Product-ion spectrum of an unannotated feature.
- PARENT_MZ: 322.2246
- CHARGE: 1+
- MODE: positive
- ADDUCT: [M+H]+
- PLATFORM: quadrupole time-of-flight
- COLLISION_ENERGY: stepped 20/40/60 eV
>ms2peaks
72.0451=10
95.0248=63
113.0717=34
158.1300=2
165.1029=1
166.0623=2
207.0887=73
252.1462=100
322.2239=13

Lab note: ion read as [M+H]+, so M = 322.2246 - 1.0073 = 321.2173 Da.
10 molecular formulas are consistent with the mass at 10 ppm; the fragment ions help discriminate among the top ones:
C13H28FN5O3 -0.9 ppm, 100%
C16H27N5O2 +2.6 ppm, 100%
C11H28ClN9 +5.3 ppm, 83%
Coverage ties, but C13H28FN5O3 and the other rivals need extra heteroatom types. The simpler C16H27N5O2 is right (+2.6 ppm; RDBE 6).
Top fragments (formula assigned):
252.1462 C11H18N5O2+, loss of C5H10
207.0887 C9H11N4O2+, loss of C7H17N
113.0717 C5H9N2O+, loss of C11H19N3O
95.0248 C4H3N2O+, loss of C12H25N3O
72.0451 C3H6NO+, loss of C13H22N4O
Which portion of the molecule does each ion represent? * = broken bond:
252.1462 *n1nccc1C(=O)N1CCN(C(=O)N(C)C)CC1
207.0887 *C(=O)N1CCN(C(=O)c2ccnn2*)CC1
95.0248 *C(=O)c1ccnn1*
72.0451 *C(=O)N(C)C
Record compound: N,N-dimethyl-4-[1-(pentan-3-yl)-1H-pyrazole-5-carbonyl]piperazine-1-carboxamide [C16H27N5O2] CCC(CC)n1nccc1C(=O)N1CCN(C(=O)N(C)C)CC1
